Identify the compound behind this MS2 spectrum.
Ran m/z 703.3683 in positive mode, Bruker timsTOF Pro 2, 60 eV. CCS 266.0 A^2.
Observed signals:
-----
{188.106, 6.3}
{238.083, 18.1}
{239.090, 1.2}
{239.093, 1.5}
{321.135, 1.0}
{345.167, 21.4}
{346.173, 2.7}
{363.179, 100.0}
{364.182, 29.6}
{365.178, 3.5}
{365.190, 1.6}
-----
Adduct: [2M+Na]+
Formula: C19H24N4O2
Rdbe: 10
Smiles: c1nn(C(C)C)cc1NC(=O)C(c1ccccc1)N1CCCCC1=O
